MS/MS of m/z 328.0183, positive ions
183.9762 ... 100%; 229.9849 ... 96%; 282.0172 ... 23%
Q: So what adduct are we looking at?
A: [M+H]+
Q: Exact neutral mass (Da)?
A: 327.0106
Q: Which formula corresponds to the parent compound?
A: C13H14BrNO4
Q: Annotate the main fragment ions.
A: 183.9762 C7H7BrN+
Q: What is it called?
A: 2-(2-bromophenyl)-2-[(oxolan-3-yl)formamido]acetic acid
Q: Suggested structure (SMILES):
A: O=C(NC(C(=O)O)c1ccccc1Br)C1CCOC1
Q: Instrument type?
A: Bruker timsTOF Pro 2
Q: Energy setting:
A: 20 eV
Q: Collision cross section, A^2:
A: 161.9
